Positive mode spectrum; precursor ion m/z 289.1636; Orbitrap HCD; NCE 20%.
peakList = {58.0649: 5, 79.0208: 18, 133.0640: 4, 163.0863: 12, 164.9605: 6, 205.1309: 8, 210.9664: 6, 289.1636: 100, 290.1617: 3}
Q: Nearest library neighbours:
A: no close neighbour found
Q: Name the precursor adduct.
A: [M+Na]+
Q: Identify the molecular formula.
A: C13H22N4O2
Q: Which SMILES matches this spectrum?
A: CC(C)(NC(=O)NCC1CCCC1)c1noc(C)n1
